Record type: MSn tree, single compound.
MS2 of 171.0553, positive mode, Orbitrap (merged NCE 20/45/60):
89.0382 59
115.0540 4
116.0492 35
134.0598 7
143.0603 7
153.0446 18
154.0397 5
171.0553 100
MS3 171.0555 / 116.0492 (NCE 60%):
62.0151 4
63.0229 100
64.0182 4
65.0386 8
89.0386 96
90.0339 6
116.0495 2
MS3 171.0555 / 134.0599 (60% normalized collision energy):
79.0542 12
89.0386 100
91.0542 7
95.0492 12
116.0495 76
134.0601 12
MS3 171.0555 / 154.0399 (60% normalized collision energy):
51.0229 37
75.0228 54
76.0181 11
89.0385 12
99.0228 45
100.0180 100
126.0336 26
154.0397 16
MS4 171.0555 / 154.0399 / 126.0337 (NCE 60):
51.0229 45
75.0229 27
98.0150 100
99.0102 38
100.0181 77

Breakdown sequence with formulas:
C10H7N2O+, minus C2HNO gives C8H6N+
Identify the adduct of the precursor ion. [M+H-H2O]+. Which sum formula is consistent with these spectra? C10H8N2O2. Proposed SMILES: O=C(O)c1ccccc1-c1cn[nH]c1. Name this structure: 2-(1H-pyrazol-4-yl)benzoic acid.
